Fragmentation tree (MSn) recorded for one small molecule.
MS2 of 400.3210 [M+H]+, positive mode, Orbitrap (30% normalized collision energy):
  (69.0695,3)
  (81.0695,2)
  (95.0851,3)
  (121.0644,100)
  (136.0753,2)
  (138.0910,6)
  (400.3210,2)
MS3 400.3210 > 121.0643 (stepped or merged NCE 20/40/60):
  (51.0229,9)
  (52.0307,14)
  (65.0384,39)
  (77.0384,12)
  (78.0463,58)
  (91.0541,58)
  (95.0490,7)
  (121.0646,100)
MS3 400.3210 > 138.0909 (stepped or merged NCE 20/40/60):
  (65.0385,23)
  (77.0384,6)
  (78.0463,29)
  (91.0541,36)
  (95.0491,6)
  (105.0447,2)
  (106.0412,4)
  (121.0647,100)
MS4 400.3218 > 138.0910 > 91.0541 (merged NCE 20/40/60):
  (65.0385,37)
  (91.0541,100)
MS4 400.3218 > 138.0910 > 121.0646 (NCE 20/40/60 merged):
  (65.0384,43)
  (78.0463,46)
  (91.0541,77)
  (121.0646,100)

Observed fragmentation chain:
C26H42NO2+ -(C18H33NO)-> C8H9O+
C26H42NO2+ -(C18H30O)-> C8H12NO+ -(CH5NO)-> C7H7+
C26H42NO2+ -(C18H30O)-> C8H12NO+ -(H3N)-> C8H9O+
Top-ranked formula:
C26H41NO2
Which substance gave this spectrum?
(9Z,12Z)-N-(3-Methoxybenzyl)Octadeca-9,12-Dienamide
Structure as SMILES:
CCCCCC=CCC=CCCCCCCCC(=O)NCc1cccc(OC)c1
